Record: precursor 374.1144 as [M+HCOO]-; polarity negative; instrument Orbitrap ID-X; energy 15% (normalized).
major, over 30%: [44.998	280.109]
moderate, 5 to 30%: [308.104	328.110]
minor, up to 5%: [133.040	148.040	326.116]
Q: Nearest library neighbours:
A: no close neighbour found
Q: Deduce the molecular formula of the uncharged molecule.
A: C17H16FN3O3
Q: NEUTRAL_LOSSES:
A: CH2O2 (formic acid from the adduct) to 328.110
Q: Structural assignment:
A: O=C(COc1ccccc1F)NCCn1cc(-c2ccoc2)cn1
